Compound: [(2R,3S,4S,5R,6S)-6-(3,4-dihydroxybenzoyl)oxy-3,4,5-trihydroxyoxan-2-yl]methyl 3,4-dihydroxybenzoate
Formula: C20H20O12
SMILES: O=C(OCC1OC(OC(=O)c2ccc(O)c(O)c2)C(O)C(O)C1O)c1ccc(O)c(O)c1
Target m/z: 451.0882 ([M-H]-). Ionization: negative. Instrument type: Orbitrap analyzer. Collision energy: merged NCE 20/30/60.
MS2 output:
m/e, INTENSITY, annotation
109.0293, 1.00, C6H5O2-
153.0193, 0.91, C7H5O4-
297.0599, 0.61, C13H13O8-
451.0854, 0.13, C20H19O12-
108.0215, 0.03, C6H4O2-
71.0135, 0.02, C3H3O2-
